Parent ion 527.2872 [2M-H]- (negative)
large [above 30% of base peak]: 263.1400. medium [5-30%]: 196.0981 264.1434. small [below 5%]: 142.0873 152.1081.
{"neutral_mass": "264.1474", "formula": "C14H20N2O3", "groups": "carboxylic acid; amide", "smiles": "O=C(CCn1cccc1)NC1CCC(C(=O)O)CC1", "instrument": "Bruker timsTOF Pro 2", "collision_energy": "20/40/60 eV combined", "ccs": "231.3"}
